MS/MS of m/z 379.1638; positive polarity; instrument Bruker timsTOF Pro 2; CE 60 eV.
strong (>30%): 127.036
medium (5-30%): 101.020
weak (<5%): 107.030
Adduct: [M+H]+
Provide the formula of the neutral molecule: C20H21F3N2O2
How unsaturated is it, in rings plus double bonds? 10
SMILES: O=C(COc1ccc(F)cc1)NC1CCN(Cc2ccc(F)c(F)c2)CC1
